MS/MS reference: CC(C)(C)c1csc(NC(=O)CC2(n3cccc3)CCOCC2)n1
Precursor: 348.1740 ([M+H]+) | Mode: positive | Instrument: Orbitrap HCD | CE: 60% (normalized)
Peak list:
```text
68.049 | 4% [C4H6N+]
94.029 | 2%
120.081 | 5% [C8H10N+]
130.029 | 6% [C8H4NO+]
142.056 | 3% [C6H10N2S+]
145.040 | 2%
150.091 | 5% [C9H12NO+]
157.079 | 36% [C7H13N2S+]
168.035 | 5% [C7H8N2OS+]
183.058 | 100% [C8H11N2OS+]
192.102 | 3% [C11H14NO2+]
```
